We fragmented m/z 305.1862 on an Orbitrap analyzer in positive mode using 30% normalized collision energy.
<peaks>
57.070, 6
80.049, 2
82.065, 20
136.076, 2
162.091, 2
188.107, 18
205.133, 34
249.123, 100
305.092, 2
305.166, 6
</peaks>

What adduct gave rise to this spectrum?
[M+H]+
Chemical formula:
C17H24N2O3
What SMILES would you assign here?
C1C2CC(CN2c2cccc(OC)c2)N1C(=O)OC(C)(C)C
